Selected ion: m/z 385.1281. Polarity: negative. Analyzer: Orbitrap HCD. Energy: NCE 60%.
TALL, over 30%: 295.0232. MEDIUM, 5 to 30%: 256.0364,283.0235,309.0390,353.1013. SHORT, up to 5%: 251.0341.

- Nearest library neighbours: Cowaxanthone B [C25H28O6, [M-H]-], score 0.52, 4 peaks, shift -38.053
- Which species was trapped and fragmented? [M-H]-
- Formulas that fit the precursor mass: C16H31ClO4S2 (+0.4 ppm), C18H22N6S2 (+1.7 ppm), C17H24ClFN4OS (+2.7 ppm), C21H22O7 (-3.0 ppm), C9H20ClF5N8O (-3.9 ppm); 65 CHNOPSFCl formulas within 5 ppm
- From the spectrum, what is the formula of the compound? C21H22O7
- Neutral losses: CH4O (methanol) to 353.1013
- Class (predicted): Anthraquinones
- NP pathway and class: Polyketides / Polycyclic aromatic polyketides / Anthraquinones and anthrones
- State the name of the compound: 1,3,6,8-Tetrahydroxy-2-[(1S)-1-methoxyhexyl]anthracene-9,10-dione
- Report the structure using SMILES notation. c12c(cc(O)c(C(CCCCC)OC)c1O)C(=O)c1cc(O)cc(O)c1C2=O
